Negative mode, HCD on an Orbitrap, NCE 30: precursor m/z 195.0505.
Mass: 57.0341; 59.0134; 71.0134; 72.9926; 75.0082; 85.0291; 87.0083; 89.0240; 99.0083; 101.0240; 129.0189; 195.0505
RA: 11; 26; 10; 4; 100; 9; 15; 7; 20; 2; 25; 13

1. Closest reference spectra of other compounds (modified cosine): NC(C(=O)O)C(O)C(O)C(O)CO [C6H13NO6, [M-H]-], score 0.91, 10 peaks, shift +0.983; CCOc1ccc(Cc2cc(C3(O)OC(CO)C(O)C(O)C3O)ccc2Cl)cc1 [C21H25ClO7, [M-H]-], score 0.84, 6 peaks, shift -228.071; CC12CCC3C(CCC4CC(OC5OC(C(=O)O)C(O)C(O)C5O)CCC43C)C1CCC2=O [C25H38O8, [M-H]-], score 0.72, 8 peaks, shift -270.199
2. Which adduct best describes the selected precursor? [M-H]-
3. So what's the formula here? C6H12O7
4. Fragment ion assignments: 129.0189 C5H5O4-; 75.0082 C2H3O3-; 59.0134 C2H3O2-
5. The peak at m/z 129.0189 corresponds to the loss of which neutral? CH6O3
6. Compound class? Organooxygen compounds / Carbohydrates and carbohydrate conjugates
7. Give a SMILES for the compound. O=C(O)C(O)C(O)C(O)C(O)CO
8. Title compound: gluconic acid
9. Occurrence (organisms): Escherichia coli, Arabidopsis thaliana and 6 more
